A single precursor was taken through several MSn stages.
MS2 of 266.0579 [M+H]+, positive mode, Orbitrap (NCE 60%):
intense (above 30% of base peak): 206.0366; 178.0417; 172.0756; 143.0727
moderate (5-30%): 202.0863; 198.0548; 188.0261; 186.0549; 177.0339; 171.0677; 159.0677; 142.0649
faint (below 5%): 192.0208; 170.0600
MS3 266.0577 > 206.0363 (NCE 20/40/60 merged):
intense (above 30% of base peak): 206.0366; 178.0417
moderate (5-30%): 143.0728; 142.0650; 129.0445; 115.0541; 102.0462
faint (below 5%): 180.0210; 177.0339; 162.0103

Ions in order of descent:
C13H13ClNO3+ -(C2H4O2)-> C11H9ClNO+
1. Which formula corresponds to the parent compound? C13H12ClNO3
2. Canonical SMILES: COC(=O)C(O)c1c(C)nc2ccccc2c1Cl
